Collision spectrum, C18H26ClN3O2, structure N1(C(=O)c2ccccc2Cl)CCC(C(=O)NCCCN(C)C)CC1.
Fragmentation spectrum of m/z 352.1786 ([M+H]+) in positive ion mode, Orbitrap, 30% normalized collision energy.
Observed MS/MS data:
Product m/z,Relative [%]
86.096,4
138.995,13
152.107,3
222.068,3
249.079,4
250.063,5
307.121,100
352.178,13
